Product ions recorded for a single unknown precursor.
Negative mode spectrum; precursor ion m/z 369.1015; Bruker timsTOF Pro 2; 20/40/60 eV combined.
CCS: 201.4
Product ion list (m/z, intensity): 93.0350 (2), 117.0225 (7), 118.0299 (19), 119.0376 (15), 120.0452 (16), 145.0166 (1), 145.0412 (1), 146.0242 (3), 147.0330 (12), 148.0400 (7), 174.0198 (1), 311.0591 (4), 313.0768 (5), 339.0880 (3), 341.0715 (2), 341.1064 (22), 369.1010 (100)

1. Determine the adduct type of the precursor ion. [M-H]-
2. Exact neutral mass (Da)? 370.1084
3. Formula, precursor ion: C20H18ClN2O3-
4. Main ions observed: 341.1064 C19H18ClN2O2-; 313.0768 C17H14ClN2O2-; 148.0400 C8H6NO2-; 120.0452 C7H6NO-; 118.0299 C7H4NO-
5. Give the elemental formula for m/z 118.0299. C7H4NO-
6. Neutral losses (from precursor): CO (carbon monoxide) to 341.1064
7. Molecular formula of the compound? C20H19ClN2O3
8. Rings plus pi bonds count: 12
9. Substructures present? amide; lactam; benzene ring; aryl chloride
10. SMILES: O=C1COc2ccc(C(=O)NC(c3ccc(Cl)cc3)C3CCC3)cc2N1
